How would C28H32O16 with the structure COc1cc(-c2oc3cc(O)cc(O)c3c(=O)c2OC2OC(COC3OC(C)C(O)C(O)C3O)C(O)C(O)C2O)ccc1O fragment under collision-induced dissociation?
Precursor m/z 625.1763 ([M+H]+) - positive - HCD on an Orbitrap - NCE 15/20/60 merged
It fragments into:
71.0489 6 C4H7O+
85.0281 7 C4H5O2+
129.0544 5 C6H9O3+
147.0651 3 C6H11O4+
153.0181 3 C7H5O4+
257.0444 2 C14H9O5+
274.0477 4 C14H10O6+
285.0399 4 C15H9O6+
302.0426 15 C15H10O7+
317.0659 100 C16H13O7+
479.1185 6 C22H23O12+
